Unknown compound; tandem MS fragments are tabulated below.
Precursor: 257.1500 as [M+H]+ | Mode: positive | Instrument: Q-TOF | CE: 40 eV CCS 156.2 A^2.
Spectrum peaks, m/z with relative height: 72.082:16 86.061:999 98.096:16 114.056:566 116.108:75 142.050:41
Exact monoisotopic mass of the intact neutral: 256.1423
Main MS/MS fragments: 116.108 C6H14NO+, 114.056 C5H8NO2+, 86.061 C4H8NO+
m/z 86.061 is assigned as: C4H8NO+
Lost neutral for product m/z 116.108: C6H7NO3
Anyone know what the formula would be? C12H20N2O4
Groups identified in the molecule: amide, lactam, morpholine
Elucidated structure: CC1CN(C(=O)CN2CCOCC2=O)CCCO1
